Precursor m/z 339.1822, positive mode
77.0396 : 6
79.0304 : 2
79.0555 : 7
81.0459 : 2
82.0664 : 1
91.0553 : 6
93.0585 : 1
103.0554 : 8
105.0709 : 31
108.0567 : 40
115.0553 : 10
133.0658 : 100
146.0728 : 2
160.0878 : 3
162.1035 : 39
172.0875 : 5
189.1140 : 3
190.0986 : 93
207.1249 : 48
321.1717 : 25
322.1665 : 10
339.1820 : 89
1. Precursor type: [M+H]+
2. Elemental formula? C19H22N4O2
3. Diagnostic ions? 91.0553 = benzyl/tropylium, 77.0396 = phenyl
4. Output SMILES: O=C(NC1c2ccccc2CC1O)C1CCN(c2cnccn2)CC1
5. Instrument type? Bruker timsTOF Pro 2
6. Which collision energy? 20/40/60 eV combined
7. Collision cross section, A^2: 183.8
